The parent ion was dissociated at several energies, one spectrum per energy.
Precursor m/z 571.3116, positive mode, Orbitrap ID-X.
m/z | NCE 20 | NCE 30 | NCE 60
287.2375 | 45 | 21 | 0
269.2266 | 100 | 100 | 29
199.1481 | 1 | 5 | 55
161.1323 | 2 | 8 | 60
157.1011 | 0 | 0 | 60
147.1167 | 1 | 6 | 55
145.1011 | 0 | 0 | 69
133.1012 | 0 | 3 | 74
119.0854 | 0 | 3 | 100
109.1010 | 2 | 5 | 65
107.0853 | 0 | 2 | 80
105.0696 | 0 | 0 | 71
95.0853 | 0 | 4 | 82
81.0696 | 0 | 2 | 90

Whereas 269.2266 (C20H29+) is the most intense fragment under gentle conditions, 119.0854 (C9H11+) prevails under harsh ones.
Which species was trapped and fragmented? [M+H]+. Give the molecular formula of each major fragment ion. 287.2375 C20H31O+; 269.2266 C20H29+; 199.1481 C15H19+; 161.1323 C12H17+; 157.1011 C12H13+; 147.1167 C11H15+; 145.1011 C11H13+; 133.1012 C10H13+. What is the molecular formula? C29H46O11. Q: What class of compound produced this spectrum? Terpene glycosides. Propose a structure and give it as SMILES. C1(CCC(C)=CCOC(=O)CC(=O)O)C(=C)C(OC2OC(CO)C(O)C(O)C2O)CC2C(C)(C)C(O)CCC12C.
